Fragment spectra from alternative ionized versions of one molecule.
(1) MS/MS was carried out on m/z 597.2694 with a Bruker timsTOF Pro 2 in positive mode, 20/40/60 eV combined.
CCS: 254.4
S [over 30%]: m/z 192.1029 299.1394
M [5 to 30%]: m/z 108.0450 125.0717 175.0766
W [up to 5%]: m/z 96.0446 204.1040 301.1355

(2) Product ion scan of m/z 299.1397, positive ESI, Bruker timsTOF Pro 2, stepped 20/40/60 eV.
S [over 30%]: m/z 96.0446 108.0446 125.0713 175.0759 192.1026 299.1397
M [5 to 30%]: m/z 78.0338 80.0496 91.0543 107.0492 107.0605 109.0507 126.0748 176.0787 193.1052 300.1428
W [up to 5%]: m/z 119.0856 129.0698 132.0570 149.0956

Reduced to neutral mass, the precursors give 298.1311 from 597.2694 as [2M+H]+; 298.1324 from 299.1397 as [M+H]+.
Chemical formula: C17H18N2O3
Annotate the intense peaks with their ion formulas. from the [2M+H]+ precursor, 299.1394 C17H19N2O3+; 192.1029 C11H14NO2+; 175.0766 C11H11O2+; 125.0717 C6H9N2O+; 108.0450 C6H6NO+
SMILES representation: O=C(NCc1ccc(O)nc1)c1ccc2c(c1O)CCCC2
